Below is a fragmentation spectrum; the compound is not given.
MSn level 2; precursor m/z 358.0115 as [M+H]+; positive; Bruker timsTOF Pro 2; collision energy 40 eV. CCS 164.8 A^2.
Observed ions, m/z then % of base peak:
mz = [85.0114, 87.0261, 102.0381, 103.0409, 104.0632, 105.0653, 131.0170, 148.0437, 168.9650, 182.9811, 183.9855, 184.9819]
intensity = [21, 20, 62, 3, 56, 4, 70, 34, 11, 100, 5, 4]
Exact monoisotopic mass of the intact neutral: 357.0034. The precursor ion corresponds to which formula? C14H17BrNO3S+. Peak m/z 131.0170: C5H7O2S+. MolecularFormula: C14H16BrNO3S. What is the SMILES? O=C(CCc1cccc(Br)c1)NC1(C(=O)O)CCSC1.
